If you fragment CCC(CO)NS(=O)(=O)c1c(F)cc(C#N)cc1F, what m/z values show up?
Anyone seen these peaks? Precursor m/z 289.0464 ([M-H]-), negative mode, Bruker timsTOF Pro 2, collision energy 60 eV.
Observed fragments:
{87.0107, 4} {98.0032, 25} {107.0175, 3} {118.0101, 100} {138.0160, 9}
Ion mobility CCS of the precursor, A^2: 219.0
